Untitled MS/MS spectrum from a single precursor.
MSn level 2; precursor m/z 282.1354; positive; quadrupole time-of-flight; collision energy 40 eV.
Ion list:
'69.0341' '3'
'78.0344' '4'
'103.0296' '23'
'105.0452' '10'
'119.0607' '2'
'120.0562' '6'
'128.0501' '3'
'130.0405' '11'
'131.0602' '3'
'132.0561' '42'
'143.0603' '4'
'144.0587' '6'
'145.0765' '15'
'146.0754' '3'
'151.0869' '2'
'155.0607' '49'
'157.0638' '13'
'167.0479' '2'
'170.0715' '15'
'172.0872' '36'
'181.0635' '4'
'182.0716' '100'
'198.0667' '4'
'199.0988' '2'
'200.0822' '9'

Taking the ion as [M+H]+, the neutral mass is 282.1354 - 1.0073 = 281.1281 Da.
17 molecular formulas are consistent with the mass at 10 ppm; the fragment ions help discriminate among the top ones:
C15H15N5O +1.6 ppm, 98%
C12H16FN5O2 -2.4 ppm, 49%
C13H20N3O2P -4.2 ppm, 50%
Highest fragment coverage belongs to C15H15N5O, which deviates by +1.6 ppm and has RDBE 11.
Taking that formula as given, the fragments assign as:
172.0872 C10H10N3+, loss of C5H6N2O
155.0607 C10H7N2+, loss of C5H9N3O
145.0765 C9H9N2+, loss of C6H7N3O
132.0561 C7H6N3+, loss of C8H10N2O
103.0296 C6H3N2+, loss of C9H13N3O
Final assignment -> 2-[3-(3-cyclopropyl-1,2,4-oxadiazol-5-yl)pyrrolidin-1-yl]pyridine-3-carbonitrile, C15H15N5O, N#Cc1cccnc1N1CCC(c2nc(C3CC3)no2)C1
